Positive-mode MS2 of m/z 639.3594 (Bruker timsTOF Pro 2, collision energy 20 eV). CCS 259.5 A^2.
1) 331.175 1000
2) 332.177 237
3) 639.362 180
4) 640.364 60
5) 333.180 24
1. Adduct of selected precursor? [2M+Na]+
2. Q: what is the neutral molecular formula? C15H24N4O3
3. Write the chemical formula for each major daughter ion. 331.175 C15H24N4NaO3+
